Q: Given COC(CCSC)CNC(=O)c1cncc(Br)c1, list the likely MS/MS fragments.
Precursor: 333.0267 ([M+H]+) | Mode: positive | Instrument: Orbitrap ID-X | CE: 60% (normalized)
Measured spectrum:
+++ (> 30 %) | 183.939 [C6H3BrNO+] 173.955 155.944 [C5H3BrN+] 61.011 [C2H5S+]
++ (5–30 %) | 55.054 [C4H7+] 70.065 [C4H8N+] 101.042 [C5H9S+]
+ (≤ 5 %) | 156.952 [C5H4BrN+] 75.026 [C3H7S+] 76.018 [C5H2N+] 210.951 [C7H4BrN2O+]
